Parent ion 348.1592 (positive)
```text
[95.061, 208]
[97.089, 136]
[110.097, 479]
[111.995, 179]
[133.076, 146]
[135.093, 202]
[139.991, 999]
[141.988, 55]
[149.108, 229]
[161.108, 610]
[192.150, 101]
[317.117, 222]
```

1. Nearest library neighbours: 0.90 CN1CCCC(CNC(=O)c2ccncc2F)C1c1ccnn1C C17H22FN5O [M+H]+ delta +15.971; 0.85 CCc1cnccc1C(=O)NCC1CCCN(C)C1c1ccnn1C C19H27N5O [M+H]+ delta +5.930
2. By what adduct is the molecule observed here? [M+H]+
3. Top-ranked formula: C17H22ClN5O
4. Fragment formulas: 317.117 C16H18ClN4O+; 149.108 C9H13N2+; 139.991 C6H3ClNO+; 133.076 C8H9N2+; 111.995 C5H3ClN+; 110.097 C7H12N+; 97.089 C6H11N+; 95.061 C5H7N2+
5. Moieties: amide; tertiary amine; pyridine; piperidine; pyrazole; aryl chloride
6. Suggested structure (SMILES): n1ccc(C(=O)NCC2CCCN(C)C2c2ccnn2C)c(Cl)c1
7. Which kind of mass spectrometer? Bruker timsTOF Pro 2
8. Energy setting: 40 eV
9. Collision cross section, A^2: 183.1
